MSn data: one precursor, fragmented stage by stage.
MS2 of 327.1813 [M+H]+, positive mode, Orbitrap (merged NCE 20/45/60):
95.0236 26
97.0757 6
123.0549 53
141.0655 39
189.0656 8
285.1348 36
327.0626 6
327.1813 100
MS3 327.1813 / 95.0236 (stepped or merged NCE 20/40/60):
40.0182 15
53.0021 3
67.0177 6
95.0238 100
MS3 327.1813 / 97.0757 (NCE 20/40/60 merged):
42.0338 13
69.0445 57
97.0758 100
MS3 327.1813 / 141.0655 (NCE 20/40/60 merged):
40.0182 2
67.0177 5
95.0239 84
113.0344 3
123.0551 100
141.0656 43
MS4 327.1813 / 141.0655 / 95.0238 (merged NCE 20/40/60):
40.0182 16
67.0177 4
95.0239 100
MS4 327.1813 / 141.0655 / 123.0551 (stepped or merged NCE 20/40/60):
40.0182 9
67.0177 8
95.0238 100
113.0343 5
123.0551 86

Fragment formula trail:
C18H23N4O2+, minus C14H20N2O gives C4H3N2O+
C18H23N4O2+, minus C13H14N2O2 gives C5H9N2+
Q: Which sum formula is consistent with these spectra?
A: C18H22N4O2
Q: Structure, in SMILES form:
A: CCCN1C(=O)CCc2cc(NC(=O)c3ccn(CC)n3)ccc21
Q: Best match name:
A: 1-ETHYL-N-(2-OXO-1-PROPYL-1,2,3,4-TETRAHYDROQUINOLIN-6-YL)-1H-PYRAZOLE-3-CARBOXAMIDE
